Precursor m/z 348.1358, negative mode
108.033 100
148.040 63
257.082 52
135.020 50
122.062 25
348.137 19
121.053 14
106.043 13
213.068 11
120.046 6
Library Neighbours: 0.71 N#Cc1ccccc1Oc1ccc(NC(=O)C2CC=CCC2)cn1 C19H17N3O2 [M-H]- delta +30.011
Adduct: [M-H]-
Formula: C20H19N3O3
Smiles: O=C(NCc1cccc(O)c1)Nc1ccc(OCc2ccccc2)nc1
Instrument: Bruker timsTOF Pro 2
Collision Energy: stepped 20/40/60 eV
Ccs: 195.1
